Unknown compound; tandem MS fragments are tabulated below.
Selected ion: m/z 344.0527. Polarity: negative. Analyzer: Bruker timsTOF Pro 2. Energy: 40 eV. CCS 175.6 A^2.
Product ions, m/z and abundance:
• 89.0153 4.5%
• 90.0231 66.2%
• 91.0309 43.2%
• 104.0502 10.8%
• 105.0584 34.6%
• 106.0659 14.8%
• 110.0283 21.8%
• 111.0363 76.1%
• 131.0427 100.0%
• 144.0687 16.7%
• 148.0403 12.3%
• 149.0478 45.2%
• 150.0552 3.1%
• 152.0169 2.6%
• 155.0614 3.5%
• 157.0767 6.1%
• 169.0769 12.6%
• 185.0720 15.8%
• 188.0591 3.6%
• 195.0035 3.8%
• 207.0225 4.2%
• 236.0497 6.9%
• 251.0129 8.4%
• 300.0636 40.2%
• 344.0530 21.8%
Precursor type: [M-H]-
Annotated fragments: 300.0636 C12H12F2N3O2S-, 149.0478 C8H7NO2-, 131.0427 C5H5F2N2-, 111.0363 C5H4FN2-, 105.0584 C7H7N-
Looking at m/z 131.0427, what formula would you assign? C5H5F2N2-
Can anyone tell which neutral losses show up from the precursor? CO2 (carbon dioxide) to 300.0636
Molecular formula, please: C13H13F2N3O4S
Structural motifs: carboxylic acid; aniline nitrogen; sulfonamide; benzene ring; pyrazole
Predicted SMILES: Cc1cc(NS(=O)(=O)c2cnn(CC(F)F)c2)ccc1C(=O)O
